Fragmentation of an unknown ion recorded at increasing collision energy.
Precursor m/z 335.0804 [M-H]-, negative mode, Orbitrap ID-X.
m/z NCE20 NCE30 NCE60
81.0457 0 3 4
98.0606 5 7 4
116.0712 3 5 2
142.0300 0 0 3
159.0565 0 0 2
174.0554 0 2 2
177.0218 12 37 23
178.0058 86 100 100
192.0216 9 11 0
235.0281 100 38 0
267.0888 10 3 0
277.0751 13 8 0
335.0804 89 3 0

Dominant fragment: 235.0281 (C11H8ClN2O2-) at low energy, 178.0058 (C9H5ClNO-) at high energy.
- Major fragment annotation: 277.0751 C14H14ClN2O2-; 235.0281 C11H8ClN2O2-; 192.0216 C10H7ClNO-; 178.0058 C9H5ClNO-
- What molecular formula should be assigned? C16H17ClN2O4
- Molecular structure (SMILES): O=C(O)CCCCNC(=O)COc1ccc(Cl)c2cccnc12
